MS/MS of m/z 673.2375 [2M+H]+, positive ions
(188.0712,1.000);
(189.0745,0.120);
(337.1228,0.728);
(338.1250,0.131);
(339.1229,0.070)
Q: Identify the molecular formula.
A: C16H20N2O4S
Q: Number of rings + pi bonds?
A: 8
Q: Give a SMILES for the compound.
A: CC1(C)C(=O)Nc2ccc(C(=O)N3CCC(S(C)(=O)=O)C3)cc21
Q: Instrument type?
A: Bruker timsTOF Pro 2
Q: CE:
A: 40 eV
Q: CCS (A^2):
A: 242.6
